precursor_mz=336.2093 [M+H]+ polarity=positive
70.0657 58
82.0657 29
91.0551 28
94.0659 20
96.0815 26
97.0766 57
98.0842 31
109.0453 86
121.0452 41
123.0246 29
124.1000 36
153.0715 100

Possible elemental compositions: C15H27F2N3O3 (-0.1 ppm), C19H30NO2P (+1.8 ppm), C18H26FN3O2 (+3.3 ppm), C13H26F5N3O (+7.2 ppm), C23H26FN (-8.7 ppm); 21 CHNOPSFCl formulas within 10 ppm. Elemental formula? C18H26FN3O2. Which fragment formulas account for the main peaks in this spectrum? 153.0715 C9H10FO+, 124.1000 C7H12N2+, 121.0452 C8H6F+, 109.0453 C7H6F+, 98.0842 C5H10N2+, 97.0766 C5H9N2+, 82.0657 C5H8N+, 70.0657 C4H8N+. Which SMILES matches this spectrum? COC(C)(C(=O)N1CC(N2CCN(C)CC2)C1)c1ccccc1F. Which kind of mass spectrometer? Bruker timsTOF Pro 2. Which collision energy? 60 eV. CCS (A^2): 178.1.
